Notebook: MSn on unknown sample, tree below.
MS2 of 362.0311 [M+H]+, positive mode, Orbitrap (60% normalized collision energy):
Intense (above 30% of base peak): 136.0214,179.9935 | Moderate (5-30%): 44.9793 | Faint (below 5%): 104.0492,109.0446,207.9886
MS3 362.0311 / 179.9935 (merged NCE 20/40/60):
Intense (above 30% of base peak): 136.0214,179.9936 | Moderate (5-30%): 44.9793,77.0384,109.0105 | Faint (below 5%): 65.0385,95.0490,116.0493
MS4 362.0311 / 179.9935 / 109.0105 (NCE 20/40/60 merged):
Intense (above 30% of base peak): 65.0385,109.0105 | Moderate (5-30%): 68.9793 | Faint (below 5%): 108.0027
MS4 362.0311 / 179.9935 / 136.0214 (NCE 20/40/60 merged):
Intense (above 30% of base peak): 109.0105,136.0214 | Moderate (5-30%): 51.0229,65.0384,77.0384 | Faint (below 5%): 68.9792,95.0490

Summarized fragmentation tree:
C17H13FNO3S2+, minus C9H7FO3 gives C8H6NS2+, minus CS gives C7H6NS+
- Which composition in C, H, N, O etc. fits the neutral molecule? C17H12FNO3S2
- Structure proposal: O=C(CSc1nc2ccccc2s1)OCC(=O)c1ccc(F)cc1
